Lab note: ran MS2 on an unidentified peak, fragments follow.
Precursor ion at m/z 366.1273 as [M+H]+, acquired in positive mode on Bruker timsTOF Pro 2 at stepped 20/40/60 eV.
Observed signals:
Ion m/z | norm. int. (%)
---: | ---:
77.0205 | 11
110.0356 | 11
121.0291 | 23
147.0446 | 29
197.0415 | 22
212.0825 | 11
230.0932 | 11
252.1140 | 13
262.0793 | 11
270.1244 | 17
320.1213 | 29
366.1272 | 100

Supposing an [M+H]+ ion, M works out to 366.1273 - 1.0073 = 365.1200 Da.
Of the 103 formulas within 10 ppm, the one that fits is C17H17F2N3O4 (+3.6 ppm, RDBE 10).
So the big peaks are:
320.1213 C16H16F2N3O2+, loss of formic acid (or H2O + CO) (CH2O2)
262.0793 C13H10F2N3O+, loss of C4H8O3
197.0415 C10H7F2O2+, loss of C7H11N3O2
147.0446 C9H7O2+, loss of C8H11F2N3O2
77.0205 C3H3F2+, loss of C14H15N3O4
Product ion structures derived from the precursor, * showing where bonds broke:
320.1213 *C(C)(C)n1ccc(NC(=O)c2ccc(OC3CC3(F)F)cc2)n1
197.0415 *C(=O)c1ccc(OC2CC2(F)F)cc1
77.0205 *C1CC1(F)F
Conclusion: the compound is CC(C)(C(=O)O)n1ccc(NC(=O)c2ccc(OC3CC3(F)F)cc2)n1, formula C17H17F2N3O4.
